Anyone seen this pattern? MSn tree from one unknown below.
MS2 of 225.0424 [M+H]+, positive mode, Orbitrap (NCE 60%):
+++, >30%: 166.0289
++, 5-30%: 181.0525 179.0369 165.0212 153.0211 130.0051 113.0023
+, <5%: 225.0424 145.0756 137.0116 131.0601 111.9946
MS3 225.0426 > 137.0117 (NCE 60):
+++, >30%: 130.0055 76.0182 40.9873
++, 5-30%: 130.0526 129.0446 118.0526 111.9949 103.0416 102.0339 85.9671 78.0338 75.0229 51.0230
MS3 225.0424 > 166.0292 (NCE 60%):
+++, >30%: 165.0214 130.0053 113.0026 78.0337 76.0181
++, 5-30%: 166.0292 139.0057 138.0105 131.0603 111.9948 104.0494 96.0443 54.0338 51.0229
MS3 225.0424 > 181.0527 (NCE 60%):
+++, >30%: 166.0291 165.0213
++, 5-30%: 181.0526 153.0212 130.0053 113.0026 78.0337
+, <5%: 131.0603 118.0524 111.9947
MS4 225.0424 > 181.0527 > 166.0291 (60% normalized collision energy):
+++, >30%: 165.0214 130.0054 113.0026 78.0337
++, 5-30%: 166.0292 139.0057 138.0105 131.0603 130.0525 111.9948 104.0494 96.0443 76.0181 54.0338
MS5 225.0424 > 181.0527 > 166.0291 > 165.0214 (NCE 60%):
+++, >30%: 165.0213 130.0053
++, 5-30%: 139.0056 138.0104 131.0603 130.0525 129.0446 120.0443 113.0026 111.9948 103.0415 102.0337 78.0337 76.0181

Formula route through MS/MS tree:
C10H10ClN2O2+ -(C2H3O2)-> C8H7ClN2+
C10H10ClN2O2+ -(CO2)-> C9H10ClN2+ -(CH3)-> C8H7ClN2+ -(H)-> C8H6ClN2+
formula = C10H9ClN2O2
smiles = CCc1nc2ccc(Cl)cn2c1C(=O)O
